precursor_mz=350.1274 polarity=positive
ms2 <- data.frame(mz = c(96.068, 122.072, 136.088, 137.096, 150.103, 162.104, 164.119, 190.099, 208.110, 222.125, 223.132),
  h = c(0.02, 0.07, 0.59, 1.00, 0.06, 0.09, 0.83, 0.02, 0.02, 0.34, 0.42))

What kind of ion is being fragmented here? [M+H]+. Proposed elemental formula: C17H20ClN3O3. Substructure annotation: ester; methoxy; benzene ring; aryl chloride. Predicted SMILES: COC(=O)C1CCc2nnc(C(C)Oc3cccc(Cl)c3)n2CC1. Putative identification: methyl 3-[1-(3-chlorophenoxy)ethyl]-5H,6H,7H,8H,9H-[1,2,4]triazolo[4,3-a]azepine-7-carboxylate. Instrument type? Bruker timsTOF Pro 2. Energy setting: 40 eV. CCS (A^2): 182.1.
